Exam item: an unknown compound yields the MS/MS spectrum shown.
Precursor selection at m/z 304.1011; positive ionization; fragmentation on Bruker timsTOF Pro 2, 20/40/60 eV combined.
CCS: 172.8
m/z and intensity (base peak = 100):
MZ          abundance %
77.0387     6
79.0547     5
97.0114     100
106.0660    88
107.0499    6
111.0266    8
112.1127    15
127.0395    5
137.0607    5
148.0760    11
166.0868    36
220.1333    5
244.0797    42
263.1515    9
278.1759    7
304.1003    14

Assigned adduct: [M+H]+. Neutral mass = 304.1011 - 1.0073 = 303.0938 Da.
Taking C16H17NO3S from the 45 candidates at 10 ppm (+3.0 ppm error, RDBE 9).
Interpreting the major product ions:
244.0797 C14H14NOS+, loss of acetic acid (C2H4O2)
166.0868 C9H12NO2+, loss of C7H6OS
148.0760 C9H10NO+, loss of C7H8O2S
111.0266 C6H7S+, loss of C10H11NO3
106.0660 C7H8N+, loss of C9H10O3S
97.0114 C5H5S+, loss of C11H13NO3
77.0387 C6H5+, loss of C10H13NO3S; phenyl
The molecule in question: 3-{4-[3-(thiophen-2-yl)propanamido]phenyl}propanoic acid (C16H17NO3S), SMILES O=C(O)CCc1ccc(NC(=O)CCc2cccs2)cc1.
